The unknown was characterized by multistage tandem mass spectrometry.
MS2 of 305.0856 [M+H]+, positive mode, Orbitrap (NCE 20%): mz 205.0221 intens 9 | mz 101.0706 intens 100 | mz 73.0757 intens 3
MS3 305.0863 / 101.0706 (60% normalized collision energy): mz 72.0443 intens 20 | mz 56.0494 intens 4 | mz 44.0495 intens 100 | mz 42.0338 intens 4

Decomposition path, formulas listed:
C11H12F3N4O3+, minus C7H3F3N2O2 gives C4H9N2O+
Formula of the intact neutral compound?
C11H11F3N4O3
Give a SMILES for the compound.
O=C1CN(C(=O)Nc2cc(C(F)(F)F)c[nH]c2=O)CCN1
